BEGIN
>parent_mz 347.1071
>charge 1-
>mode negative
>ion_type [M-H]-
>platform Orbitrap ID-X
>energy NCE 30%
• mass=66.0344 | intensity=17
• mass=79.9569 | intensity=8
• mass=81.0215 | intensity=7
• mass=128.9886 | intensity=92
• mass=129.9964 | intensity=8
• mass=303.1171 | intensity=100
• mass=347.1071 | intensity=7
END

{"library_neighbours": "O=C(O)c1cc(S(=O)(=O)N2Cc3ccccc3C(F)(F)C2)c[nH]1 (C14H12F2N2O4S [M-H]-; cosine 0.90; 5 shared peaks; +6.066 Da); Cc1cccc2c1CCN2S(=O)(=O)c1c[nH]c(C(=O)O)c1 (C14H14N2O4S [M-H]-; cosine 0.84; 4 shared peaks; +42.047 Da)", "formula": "C17H20N2O4S", "precursor_ion": "C17H19N2O4S-", "smiles": "CC(C1CC1)N(Cc1ccccc1)S(=O)(=O)c1c[nH]c(C(=O)O)c1", "name": "4-[benzyl(1-cyclopropylethyl)sulfamoyl]-1H-pyrrole-2-carboxylic acid"}
